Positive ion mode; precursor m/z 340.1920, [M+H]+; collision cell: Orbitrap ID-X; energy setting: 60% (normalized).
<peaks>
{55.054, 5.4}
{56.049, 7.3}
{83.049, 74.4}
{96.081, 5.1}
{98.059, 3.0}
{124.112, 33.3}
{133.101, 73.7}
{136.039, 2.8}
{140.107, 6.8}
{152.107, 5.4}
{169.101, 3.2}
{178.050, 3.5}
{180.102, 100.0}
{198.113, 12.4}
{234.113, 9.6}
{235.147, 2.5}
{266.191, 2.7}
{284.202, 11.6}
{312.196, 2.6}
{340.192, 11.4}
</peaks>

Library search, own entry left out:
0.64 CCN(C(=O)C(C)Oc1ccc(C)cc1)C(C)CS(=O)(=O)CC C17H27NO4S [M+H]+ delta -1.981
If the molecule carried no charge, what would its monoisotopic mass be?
339.1834
Candidate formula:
C21H25NO3
Molecular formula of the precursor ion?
C21H26NO3+
Note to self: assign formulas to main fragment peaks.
284.202 C19H26NO+, 180.102 C10H14NO2+, 83.049 C5H7O+
What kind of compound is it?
Phenylquinolines
What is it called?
4-hydroxy-1,7,7-trimethyl-3-(2,4,6-trimethylphenyl)-6,8-dihydroquinoline-2,5-dione
What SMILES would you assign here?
Cc1cc(C)c(-c2c(O)c3c(n(C)c2=O)CC(C)(C)CC3=O)c(C)c1
